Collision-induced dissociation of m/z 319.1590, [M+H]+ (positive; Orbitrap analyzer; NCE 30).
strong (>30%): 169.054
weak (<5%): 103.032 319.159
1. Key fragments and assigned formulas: 169.054 C6H9N4S+
2. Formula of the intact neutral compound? C16H22N4OS
3. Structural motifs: thioether; benzene ring; pyrimidine
4. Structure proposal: Cc1ccc(C(C)C)c(OCCSc2nc(N)cc(N)n2)c1
